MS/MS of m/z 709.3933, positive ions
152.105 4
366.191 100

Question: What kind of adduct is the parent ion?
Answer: [2M+Na]+
Question: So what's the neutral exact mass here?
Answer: 343.2008
Question: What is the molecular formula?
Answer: C18H25N5O2
Question: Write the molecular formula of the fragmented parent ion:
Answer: C36H50N10NaO4+
Question: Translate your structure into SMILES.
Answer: N(C(=O)NC1CCCCC1CO)C(C)c1cccc(-n2cncn2)c1
Question: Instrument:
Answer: Bruker timsTOF Pro 2
Question: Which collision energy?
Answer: 20/40/60 eV combined
Question: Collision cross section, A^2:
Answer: 255.2
